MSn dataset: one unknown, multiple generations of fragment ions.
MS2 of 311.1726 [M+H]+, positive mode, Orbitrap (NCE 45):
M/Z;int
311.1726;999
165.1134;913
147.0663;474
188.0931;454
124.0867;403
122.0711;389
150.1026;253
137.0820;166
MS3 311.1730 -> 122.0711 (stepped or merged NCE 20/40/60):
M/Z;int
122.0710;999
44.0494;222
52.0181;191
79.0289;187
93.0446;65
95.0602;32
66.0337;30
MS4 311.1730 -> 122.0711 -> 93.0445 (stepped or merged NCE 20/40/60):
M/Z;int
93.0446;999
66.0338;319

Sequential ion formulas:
C15H19N8+ -(C9H11N5)-> C6H8N3+ -(CH3N)-> C5H5N2+
- What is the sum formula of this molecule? C15H18N8
- Structure, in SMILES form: CN(C)c1ccc(N2CCN(c3nccnc3C#N)CC2)nn1
- Structure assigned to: 3-{4-[6-(dimethylamino)pyridazin-3-yl]piperazin-1-yl}pyrazine-2-carbonitrile
